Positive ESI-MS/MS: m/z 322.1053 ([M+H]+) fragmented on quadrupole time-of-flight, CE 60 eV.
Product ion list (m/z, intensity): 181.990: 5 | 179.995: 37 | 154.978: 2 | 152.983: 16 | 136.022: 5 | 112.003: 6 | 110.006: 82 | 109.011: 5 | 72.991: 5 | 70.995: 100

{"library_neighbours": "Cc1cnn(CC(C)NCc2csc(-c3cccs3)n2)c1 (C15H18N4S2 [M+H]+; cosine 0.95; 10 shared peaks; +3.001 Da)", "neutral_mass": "321.0970", "candidate_formulas": "C9H16ClF4N5O (+0.2 ppm), C12H17F6NS (-1.8 ppm), C15H11N7O2 (+1.9 ppm), C15H19N3OS2 (+3.3 ppm), C13H21FNO3PS (+5.1 ppm); 63 CHNOPSFCl formulas within 10 ppm", "formula": "C15H19N3OS2", "precursor_ion": "C15H20N3OS2+", "fragments": "179.995 C8H6NS2+", "smiles": "NC(=O)CN(Cc1csc(-c2cccs2)n1)C1CCCC1"}
